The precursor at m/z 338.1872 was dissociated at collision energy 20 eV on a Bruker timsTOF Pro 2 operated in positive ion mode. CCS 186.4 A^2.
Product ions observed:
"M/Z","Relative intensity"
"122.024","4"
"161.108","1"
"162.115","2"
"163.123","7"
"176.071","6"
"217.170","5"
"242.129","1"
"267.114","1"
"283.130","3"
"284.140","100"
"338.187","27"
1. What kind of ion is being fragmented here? [M+H]+
2. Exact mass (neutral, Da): 337.1790
3. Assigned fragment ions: 284.140 C16H18N3O2+; 176.071 C10H10NO2+; 163.123 C10H15N2+; 122.024 C6H4NO2+
4. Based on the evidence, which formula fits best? C20H23N3O2
5. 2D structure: CCN1CCN(C(=O)c2ccc(OCC3CC3)nc2)c2ccccc21
6. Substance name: 1-[6-(cyclopropylmethoxy)pyridine-3-carbonyl]-4-ethyl-1,2,3,4-tetrahydroquinoxaline
